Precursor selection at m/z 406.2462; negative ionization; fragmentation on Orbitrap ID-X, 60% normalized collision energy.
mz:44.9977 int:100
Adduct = [M+HCOO]-
Neutral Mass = 361.2478
Candidate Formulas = C19H31N5O2 (+0.6 ppm), C16H32FN5O3 (-2.5 ppm), C18H35NO6 (+4.3 ppm); 8 CHNOPSFCl formulas within 5 ppm
Formula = C19H31N5O2
Name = N-{1-oxaspiro[5.5]undecan-4-yl}-3-[(1H-1,2,3-triazol-1-yl)methyl]piperidine-1-carboxamide
Smiles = O=C(NC1CCOC2(CCCCC2)C1)N1CCCC(Cn2ccnn2)C1
